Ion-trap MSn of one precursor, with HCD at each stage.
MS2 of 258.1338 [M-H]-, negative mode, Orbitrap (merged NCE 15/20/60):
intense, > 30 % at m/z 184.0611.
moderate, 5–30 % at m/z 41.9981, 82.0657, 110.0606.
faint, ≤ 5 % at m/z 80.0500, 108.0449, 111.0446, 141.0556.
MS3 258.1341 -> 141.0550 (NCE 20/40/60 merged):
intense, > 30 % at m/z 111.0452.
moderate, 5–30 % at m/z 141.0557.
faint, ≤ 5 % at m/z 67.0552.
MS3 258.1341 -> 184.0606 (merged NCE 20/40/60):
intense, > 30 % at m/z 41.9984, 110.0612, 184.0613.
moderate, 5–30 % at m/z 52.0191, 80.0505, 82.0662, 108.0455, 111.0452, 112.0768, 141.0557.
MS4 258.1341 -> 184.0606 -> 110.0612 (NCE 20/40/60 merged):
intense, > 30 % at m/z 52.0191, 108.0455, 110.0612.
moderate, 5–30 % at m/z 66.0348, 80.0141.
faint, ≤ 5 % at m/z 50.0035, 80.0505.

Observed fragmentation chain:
C12H20NO5- -(C5H11NO2)-> C7H9O3-
C12H20NO5- -(C4H10O)-> C8H10NO4- -(C2H2O3)-> C6H8NO-
Question: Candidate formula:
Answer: C12H21NO5
Question: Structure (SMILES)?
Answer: N(C(=O)OC(C)(C)C)C(C(=O)O)C1CCOCC1
